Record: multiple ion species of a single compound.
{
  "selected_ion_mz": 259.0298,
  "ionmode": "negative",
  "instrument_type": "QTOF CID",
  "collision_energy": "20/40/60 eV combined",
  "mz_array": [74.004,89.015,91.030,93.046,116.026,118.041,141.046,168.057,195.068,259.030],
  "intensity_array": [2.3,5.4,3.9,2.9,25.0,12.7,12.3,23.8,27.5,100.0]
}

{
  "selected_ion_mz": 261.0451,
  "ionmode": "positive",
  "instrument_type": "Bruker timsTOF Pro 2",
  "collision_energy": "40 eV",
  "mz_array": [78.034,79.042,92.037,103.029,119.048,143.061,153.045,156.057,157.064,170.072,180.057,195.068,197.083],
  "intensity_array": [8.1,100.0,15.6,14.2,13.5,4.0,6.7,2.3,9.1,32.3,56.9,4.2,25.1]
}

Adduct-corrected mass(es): 260.0371 from 259.0298 as [M-H]-, 260.0378 from 261.0451 as [M+H]+.
From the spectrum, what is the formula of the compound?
C11H8N4O2S
Label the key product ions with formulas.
from the [M-H]- precursor, 118.041 C6H4N3-, 116.026 C6H2N3-, 91.030 C5H3N2-, 89.015 C5HN2-
Report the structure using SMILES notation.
N#Cc1ccnc(NS(=O)(=O)c2cccnc2)c1
